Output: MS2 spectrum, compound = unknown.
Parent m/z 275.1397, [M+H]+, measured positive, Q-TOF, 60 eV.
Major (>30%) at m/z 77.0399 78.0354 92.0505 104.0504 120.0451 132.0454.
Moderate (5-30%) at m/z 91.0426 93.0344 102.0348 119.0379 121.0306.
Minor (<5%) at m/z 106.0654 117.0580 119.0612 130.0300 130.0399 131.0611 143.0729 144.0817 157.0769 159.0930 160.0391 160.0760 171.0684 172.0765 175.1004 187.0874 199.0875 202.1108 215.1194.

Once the [M+H]+ adduct is accounted for, M = 275.1397 - 1.0073 = 274.1324 Da.
Tolerance 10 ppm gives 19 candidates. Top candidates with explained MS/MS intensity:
C8H18N8OS 0.0 ppm, 69%
C15H18N2O3 +2.5 ppm, 98%
C9H19N6O2P +6.2 ppm, 73%
C13H15FN6 -6.6 ppm, 94%
C8H15FN8O2 +8.1 ppm, 72%
Assigning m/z 119.0379 as C7H5NO+ works for C15H18N2O3; the same peak has no subformula in C13H15FN6.
In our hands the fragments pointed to C15H18N2O3: +2.5 ppm, RDBE 8.
Top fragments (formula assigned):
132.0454 C8H6NO+, loss of C7H13NO2
120.0451 C7H6NO+, loss of C8H13NO2
104.0504 C7H6N+, loss of C8H13NO3
78.0354 C5H4N+, loss of C10H15NO3
77.0399 C6H5+, loss of C9H14N2O3; phenyl
Pieces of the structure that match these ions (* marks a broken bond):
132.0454 *CC(=O)Nc1ccc(*)cc1
120.0451 *C(=O)Nc1ccc(*)cc1
77.0399 *c1ccc(*)cc1
Match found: C15H18N2O3 / COCC(=O)Nc1ccc(-c2ncc(C(C)C)o2)cc1
